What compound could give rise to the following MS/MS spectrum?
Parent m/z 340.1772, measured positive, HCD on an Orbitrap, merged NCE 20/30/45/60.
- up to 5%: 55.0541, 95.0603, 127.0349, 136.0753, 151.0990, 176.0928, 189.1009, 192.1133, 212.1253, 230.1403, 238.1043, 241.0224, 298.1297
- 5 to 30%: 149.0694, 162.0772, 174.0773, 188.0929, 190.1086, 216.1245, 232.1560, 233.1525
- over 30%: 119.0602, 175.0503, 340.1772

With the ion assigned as [M+H]+, the free molecule has mass 340.1772 - 1.0073 = 339.1699.
16 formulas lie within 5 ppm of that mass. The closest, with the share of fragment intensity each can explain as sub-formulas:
C18H21N5O2 +1.2 ppm, 97%
C15H22FN5O3 -2.2 ppm, 96%
C13H22ClN9 +3.7 ppm, 78%
C16H26N3O3P -3.7 ppm, 77%
C17H26ClN3O2 -4.2 ppm, 57%
Going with C18H21N5O2 here - most fragments fit it, +1.2 ppm off, RDBE 11.
Interpretation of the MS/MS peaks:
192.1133 C10H14N3O+, loss of C8H8N2O
175.0503 C9H7N2O2+, loss of C9H15N3
136.0753 C8H10NO+, loss of C10H12N4O
119.0602 C7H7N2+, loss of C11H15N3O2
Candidate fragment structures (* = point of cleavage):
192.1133 *C(=O)N1CCC(c2ccnn2C)CC1
175.0503 *C(=O)c1ccc(-c2cnn(C)c2)o1
Note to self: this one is Cn1cc(-c2ccc(C(=O)N3CCC(c4ccnn4C)CC3)o2)cn1, C18H21N5O2.
